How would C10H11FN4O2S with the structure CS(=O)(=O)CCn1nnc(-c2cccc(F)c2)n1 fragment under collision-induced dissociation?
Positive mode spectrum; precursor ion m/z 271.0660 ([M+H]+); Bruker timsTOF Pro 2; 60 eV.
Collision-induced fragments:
"m/z (Th)","intensity","ion"
"78.9856","1.00","CH3O2S+"
"122.0406","0.85",""
"95.0298","0.85","C6H4F+"
"107.0295","0.28",""
"109.0325","0.28","C3H9O2S+"
"108.0374","0.28",""
"109.0446","0.24","C7H6F+"
"75.0237","0.23",""
"83.0302","0.18",""
"134.0411","0.12",""
"135.0505","0.09",""
"102.0361","0.06",""
"82.0222","0.04",""
"146.0400","0.04",""
"126.0321","0.04",""
"90.0363","0.04",""
